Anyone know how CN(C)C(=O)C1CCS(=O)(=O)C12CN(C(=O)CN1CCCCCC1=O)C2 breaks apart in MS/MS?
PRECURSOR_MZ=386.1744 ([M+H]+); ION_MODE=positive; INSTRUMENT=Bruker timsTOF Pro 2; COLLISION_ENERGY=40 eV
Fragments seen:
98.097 (38); 123.047 (36); 126.093 (100); 153.103 (13); 154.087 (46); 180.124 (18); 230.141 (23); 306.183 (13)
Collision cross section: 180.9
